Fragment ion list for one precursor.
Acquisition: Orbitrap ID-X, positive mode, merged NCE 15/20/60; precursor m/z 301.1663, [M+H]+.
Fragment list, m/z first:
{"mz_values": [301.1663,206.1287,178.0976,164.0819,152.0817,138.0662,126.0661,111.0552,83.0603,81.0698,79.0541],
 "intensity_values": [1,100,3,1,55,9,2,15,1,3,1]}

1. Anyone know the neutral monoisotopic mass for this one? 300.1586
2. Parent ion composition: C16H21N4O2+
3. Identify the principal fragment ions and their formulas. 206.1287 C11H16N3O+, 178.0976 C9H12N3O+, 152.0817 C7H10N3O+, 138.0662 C6H8N3O+, 111.0552 C5H7N2O+
4. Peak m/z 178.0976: C9H12N3O+
5. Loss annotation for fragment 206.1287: C5H5NO
6. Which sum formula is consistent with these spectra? C16H20N4O2
7. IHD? 9
8. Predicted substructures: pyridine, piperidine
9. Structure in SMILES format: Cn1ccnc(N2CCCC(COc3ccncc3)C2)c1=O
